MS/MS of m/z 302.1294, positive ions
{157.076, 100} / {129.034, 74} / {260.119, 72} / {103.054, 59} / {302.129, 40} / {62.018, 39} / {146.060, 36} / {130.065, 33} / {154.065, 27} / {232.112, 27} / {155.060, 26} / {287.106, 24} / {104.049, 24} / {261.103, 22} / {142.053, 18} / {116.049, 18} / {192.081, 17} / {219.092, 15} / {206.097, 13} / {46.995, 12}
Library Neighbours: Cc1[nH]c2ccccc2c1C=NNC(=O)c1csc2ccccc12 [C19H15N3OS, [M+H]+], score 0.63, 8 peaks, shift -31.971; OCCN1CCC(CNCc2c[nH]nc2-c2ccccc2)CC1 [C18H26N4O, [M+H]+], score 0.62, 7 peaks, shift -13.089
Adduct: [M+H]+
Neutral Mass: 301.1215
Formula: C19H15N3O
Precursor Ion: C19H16N3O+
Fragments: 287.106 C18H13N3O+, 260.119 C17H14N3+
Groups: benzene ring, pyrazole, pyrimidine
Smiles: Cc1[nH]n2c(=O)cc(-c3ccccc3)nc2c1-c1ccccc1
Instrument: Orbitrap ID-X
Collision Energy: 60% (normalized)
